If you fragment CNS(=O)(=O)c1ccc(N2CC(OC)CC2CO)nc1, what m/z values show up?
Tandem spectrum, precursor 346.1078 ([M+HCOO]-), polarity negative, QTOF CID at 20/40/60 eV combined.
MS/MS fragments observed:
[301.0940 <2> | 300.1034 <100> | 268.0759 <38> | 250.0644 <5> | 238.0661 <24> | 212.0500 <8> | 187.0190 <3> | 186.1040 <4> | 186.0329 <10> | 175.0526 <2> | 156.0668 <3> | 119.0565 <3> | 93.9974 <4> | 93.0461 <3>]
